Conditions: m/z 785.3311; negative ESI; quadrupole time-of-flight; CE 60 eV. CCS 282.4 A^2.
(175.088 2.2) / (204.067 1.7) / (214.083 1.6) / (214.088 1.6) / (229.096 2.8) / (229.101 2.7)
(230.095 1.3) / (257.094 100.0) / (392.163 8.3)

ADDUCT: [2M-H]-
FORMULA: C22H23N3O4
GROUPS: amide; lactam; methoxy; benzene ring
SMILES: COc1cccc(N2CC(C(=O)Nc3ccc(C(=O)NC4CC4)cc3)CC2=O)c1
